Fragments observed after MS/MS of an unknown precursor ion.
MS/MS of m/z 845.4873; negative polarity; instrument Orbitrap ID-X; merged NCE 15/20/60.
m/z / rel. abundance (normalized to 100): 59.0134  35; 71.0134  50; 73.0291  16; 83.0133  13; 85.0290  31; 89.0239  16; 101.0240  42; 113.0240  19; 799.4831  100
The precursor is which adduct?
[M+HCOO]-
Write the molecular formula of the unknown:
C42H72O14
Chemical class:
Lipids and lipid-like molecules > Steroids and steroid derivatives > Steroidal glycosides
Substructures:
alcohol; glycoside; steroid-type tetracycle
Identified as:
Mogroside IIe
Any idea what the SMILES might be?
CC(CCC(OC1OC(CO)C(O)C(O)C1O)C(C)(C)O)C1CCC2(C)C3CC=C4C(CCC(OC5OC(CO)C(O)C(O)C5O)C4(C)C)C3(C)C(O)CC12C
Top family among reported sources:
Cucurbitaceae
